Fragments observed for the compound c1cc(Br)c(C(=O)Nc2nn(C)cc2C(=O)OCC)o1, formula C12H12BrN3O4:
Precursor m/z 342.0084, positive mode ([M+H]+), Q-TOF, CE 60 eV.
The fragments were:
High [above 30% of base peak]:
150.0306,172.9241
Mid [5-30%]:
66.0343,94.0294,116.9342,128.9345,144.9288
Low [below 5%]:
82.0288
